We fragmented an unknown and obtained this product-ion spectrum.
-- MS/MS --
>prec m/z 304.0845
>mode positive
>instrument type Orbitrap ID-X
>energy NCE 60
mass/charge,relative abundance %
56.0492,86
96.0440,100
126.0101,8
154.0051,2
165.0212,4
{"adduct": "[M+H]+", "neutral_mass": "303.0775", "precursor_ion": "C15H15ClN3O2+", "formula": "C15H14ClN3O2", "smiles": "O=C(Nc1ccccc1Cl)N1CC(Oc2ccncc2)C1"}
